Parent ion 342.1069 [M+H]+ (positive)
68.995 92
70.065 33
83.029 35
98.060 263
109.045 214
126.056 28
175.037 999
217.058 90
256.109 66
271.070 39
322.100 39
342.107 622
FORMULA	C15H14F3N3O3
PRECURSOR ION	C15H15F3N3O3+
FRAGMENTS	322.100 C15H14F2N3O3+, 271.070 C12H10F3N2O2+, 256.109 C14H14N3O2+, 217.058 C9H8F3N2O+, 175.037 C8H6F3O+, 98.060 C5H8NO+, 70.065 C4H8N+, 68.995 CF3+
DIAGNOSTIC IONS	70.065 = pyrrolinium (proline/pyrrolidine immonium)
GROUPS	lactam; benzene ring; trifluoromethyl
SMILES	C1C(=O)N(C)CC1c1nc(Cc2ccc(OC(F)(F)F)cc2)no1
NAME	1-methyl-4-(3-{[4-(trifluoromethoxy)phenyl]methyl}-1,2,4-oxadiazol-5-yl)pyrrolidin-2-one
INSTRUMENT	Bruker timsTOF Pro 2
COLLISION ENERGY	20/40/60 eV combined
CCS	175.2
